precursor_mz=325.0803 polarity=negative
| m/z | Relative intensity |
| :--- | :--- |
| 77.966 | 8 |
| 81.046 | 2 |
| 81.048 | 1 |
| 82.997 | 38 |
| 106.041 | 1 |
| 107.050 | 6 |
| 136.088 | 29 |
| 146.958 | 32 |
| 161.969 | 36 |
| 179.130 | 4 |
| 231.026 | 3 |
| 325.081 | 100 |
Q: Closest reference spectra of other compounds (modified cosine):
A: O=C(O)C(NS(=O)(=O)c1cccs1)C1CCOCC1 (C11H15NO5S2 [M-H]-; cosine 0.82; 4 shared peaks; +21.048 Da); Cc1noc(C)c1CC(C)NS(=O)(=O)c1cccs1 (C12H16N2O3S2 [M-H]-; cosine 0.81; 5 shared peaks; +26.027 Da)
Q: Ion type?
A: [M-H]-
Q: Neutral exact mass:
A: 326.0871
Q: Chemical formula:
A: C13H18N4O2S2
Q: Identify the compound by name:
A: 1-ethyl-2-(1H-imidazol-2-yl)-4-(thiophene-2-sulfonyl)piperazine
Q: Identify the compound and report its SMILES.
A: CCN1CCN(S(=O)(=O)c2cccs2)CC1c1ncc[nH]1
Q: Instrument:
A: Bruker timsTOF Pro 2
Q: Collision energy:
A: 20/40/60 eV combined
Q: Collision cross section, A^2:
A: 169.4
